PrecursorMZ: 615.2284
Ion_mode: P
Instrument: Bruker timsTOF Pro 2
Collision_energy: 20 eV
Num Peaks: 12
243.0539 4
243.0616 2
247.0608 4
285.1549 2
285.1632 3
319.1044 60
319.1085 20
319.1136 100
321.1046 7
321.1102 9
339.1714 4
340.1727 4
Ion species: [2M+Na]+. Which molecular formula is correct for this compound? C14H20N2O3S.
